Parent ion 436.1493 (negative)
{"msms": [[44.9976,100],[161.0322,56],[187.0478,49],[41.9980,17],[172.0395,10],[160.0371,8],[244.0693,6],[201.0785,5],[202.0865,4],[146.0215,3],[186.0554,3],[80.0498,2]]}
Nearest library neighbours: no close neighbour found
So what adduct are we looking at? [M+HCOO]-
MolecularFormula: C20H20F3N3O2
Ion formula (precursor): C21H21F3N3O4-
Label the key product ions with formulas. 202.0865 C12H12NO2-, 41.9980 CNO-
Which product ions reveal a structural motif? 41.9980 = cyanate
Structure, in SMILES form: CCC(C(=O)N1CCN(c2ccnc(C(F)(F)F)c2)C(=O)C1)c1ccccc1
Substance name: 4-(2-Phenylbutanoyl)-1-[2-(trifluoromethyl)pyridin-4-yl]piperazin-2-one
Which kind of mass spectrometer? Orbitrap ID-X
CE: 60% (normalized)
